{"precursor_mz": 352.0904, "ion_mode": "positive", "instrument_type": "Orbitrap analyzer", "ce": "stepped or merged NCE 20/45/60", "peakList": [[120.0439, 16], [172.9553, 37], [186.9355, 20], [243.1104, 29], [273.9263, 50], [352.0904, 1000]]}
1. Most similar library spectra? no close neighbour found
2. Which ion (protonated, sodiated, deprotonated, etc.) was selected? [M+Na]+
3. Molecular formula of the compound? C16H15N3O5
4. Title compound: N-(2-{2-[1-(2-furyl)ethylidene]hydrazino}-2-oxoethyl)-1,3-benzodioxole-5-carboxamide
5. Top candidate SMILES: CC(=NNC(=O)CNC(=O)c1ccc2c(c1)OCO2)c1ccco1
